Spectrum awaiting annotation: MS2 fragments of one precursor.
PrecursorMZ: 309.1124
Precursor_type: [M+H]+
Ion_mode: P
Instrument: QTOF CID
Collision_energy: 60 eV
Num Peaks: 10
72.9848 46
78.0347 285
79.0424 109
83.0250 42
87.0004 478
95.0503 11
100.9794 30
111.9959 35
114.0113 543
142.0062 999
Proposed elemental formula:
C14H17ClN4O2
Structural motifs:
amide, piperidine, aryl chloride
Q: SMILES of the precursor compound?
Cc1noc(C2CCCN(C(=O)c3cc(Cl)cn3C)C2)n1
